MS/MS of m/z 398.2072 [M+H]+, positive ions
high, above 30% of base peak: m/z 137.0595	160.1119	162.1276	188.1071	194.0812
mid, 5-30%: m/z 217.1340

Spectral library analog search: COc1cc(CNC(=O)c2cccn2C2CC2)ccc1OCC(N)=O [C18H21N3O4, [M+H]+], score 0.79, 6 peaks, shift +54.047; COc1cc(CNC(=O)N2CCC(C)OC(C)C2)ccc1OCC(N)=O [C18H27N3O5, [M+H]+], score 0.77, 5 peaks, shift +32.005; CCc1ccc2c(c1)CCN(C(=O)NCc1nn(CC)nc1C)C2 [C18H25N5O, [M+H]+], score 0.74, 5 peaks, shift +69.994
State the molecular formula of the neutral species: C22H27N3O4
Which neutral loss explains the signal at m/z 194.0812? C12H16N2O
Output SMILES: COc1cc(CNC(=O)N2CCCC2Cc2ccccc2)ccc1OCC(N)=O
Instrument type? Orbitrap ID-X
CE: 30% (normalized)
